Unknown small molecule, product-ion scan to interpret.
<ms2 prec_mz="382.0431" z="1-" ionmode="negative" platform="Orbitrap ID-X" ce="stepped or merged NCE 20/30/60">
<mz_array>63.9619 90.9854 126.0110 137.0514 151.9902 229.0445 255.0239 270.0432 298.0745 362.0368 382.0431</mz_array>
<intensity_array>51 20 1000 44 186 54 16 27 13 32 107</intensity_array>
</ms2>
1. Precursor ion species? [M-H]-
2. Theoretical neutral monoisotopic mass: 383.0507
3. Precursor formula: C16H14ClFN3O3S-
4. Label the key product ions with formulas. 362.0368 C16H13ClN3O3S-; 151.9902 C7H3ClNO-; 137.0514 C7H6FN2-; 63.9619 O2S-
5. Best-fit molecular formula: C16H15ClFN3O3S
6. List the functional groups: amide; aniline nitrogen; sulfonamide; benzene ring; pyridine; aryl fluoride; aryl chloride
7. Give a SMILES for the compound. O=C(Cc1ccc(Cl)cn1)Nc1cc(N2CCCS2(=O)=O)ccc1F
